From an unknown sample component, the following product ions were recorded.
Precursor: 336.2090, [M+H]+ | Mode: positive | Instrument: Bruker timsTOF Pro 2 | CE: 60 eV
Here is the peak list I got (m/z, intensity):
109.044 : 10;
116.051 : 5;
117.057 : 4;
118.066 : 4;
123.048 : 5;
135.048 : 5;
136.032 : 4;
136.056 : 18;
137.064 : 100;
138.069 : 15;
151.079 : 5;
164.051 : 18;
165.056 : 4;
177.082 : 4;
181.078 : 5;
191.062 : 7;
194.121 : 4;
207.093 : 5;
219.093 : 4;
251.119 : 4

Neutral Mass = 335.2009
Diagnostic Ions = 109.044 = fluorobenzyl
Formula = C18H26FN3O2
Rdbe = 7
Name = 3-fluoro-N-[1-(methoxymethyl)cyclobutyl]-4-(4-methylpiperazin-1-yl)benzamide
Smiles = COCC1(NC(=O)c2ccc(N3CCN(C)CC3)c(F)c2)CCC1
